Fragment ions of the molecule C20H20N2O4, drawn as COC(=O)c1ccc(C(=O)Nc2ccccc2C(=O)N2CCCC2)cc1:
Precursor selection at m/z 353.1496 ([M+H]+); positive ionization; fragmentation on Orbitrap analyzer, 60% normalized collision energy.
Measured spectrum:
strong (>30%): 163.0384 [C9H7O3+] 72.0804 [C4H10N+]
medium (5-30%): 282.0757 [C16H12NO4+] 146.0231 [C8H4NO2+]
weak (<5%): 135.0435 [C8H7O2+] 105.0330 [C7H5O+]
